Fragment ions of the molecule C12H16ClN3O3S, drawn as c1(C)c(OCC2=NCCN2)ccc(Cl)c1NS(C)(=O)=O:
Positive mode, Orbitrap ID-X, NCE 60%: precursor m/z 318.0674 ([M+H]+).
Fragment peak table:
44.0494	26	C2H6N+
54.0337	21	C3H4N+
55.0415	74	C3H5N+
84.0679	999	C4H8N2+
85.0758	28	C4H9N2+
195.0321	34	C9H8ClN2O+
